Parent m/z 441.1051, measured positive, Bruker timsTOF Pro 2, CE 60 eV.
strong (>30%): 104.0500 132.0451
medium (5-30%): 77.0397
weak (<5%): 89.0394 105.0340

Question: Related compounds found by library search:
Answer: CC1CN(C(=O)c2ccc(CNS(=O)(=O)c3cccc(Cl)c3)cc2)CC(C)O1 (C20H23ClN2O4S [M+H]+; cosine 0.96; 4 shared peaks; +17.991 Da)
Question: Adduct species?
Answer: [M+H]+
Question: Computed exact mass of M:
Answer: 440.0973
Question: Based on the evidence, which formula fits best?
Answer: C20H22ClFN2O4S
Question: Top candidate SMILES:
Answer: CC1CN(C(=O)c2ccc(CNS(=O)(=O)c3ccc(F)c(Cl)c3)cc2)CC(C)O1
